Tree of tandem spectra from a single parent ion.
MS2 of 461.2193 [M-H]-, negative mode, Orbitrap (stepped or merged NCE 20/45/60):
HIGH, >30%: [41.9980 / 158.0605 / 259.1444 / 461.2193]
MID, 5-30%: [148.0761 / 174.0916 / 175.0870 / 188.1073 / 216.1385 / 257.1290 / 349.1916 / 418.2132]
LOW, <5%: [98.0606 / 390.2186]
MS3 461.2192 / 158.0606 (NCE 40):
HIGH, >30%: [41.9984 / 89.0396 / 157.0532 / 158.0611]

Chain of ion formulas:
C26H29N4O4-, minus C16H21N3O3 gives C10H8NO-
1. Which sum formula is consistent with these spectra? C26H30N4O4
2. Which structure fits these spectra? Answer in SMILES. Cc1cc(C)cc(C(=O)N2CCCC(C(=O)NCc3cccc(C4(C)NC(=O)NC4=O)c3)C2)c1
